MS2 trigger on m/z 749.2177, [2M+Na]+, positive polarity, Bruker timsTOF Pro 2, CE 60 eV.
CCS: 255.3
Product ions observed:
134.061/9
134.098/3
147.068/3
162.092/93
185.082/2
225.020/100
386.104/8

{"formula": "C18H21NO5S", "groups": "methoxy, aniline nitrogen, sulfonamide, benzene ring", "smiles": "COc1ccc(OC)c(S(=O)(=O)N2CC(C)Oc3cc(C)ccc32)c1"}
